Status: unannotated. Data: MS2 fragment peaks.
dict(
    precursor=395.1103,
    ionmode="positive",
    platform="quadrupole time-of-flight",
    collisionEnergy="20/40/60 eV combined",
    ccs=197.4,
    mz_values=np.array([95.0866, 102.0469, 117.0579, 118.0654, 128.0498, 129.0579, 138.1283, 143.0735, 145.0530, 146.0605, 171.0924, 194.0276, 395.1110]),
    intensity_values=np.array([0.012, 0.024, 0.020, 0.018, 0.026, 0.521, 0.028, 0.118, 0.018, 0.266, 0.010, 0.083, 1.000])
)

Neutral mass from [M+H]+: 395.1103 - 1.0073 = 394.1030 Da.
Elemental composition C18H22N2O4S2 (+2.3 ppm, RDBE 9), picked from 188 formulas within 10 ppm.
Main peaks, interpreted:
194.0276 C9H8NO2S+, loss of C9H15NO2S
129.0579 C9H7N+, loss of C9H16NO4S2
Each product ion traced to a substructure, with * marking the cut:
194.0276 *S(=O)(=O)c1ccc2ncccc2c1
129.0579 *c1ccc2ncccc2c1
The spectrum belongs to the C18H22N2O4S2 compound O=S(=O)(c1ccc2ncccc2c1)N1CCS(=O)(=O)C2(CCCCC2)C1.
